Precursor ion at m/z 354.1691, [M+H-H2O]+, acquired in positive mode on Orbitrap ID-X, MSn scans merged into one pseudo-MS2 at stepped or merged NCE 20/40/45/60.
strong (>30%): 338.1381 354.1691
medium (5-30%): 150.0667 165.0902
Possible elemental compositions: C13H29N3O7S (-0.6 ppm), C11H27Cl2N9O (+2.2 ppm), C21H25NO5 (-2.4 ppm), C16H29Cl2F2N3 (+4.7 ppm); 31 CHNOPSFCl formulas within 5 ppm. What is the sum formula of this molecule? C21H25NO5. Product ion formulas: 338.1381 C20H20NO4+, 165.0902 C10H13O2+, 150.0667 C9H10O2+. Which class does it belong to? Alkaloids and derivatives / Protoberberine alkaloids and derivatives. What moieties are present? methoxy, benzene ring. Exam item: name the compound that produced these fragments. Corynoxidine. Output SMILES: COc1cc2c(cc1OC)C1Cc3ccc(OC)c(OC)c3C[N+]1([O-])CC2. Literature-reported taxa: Stephania rotunda, Stephania glabra, among others.
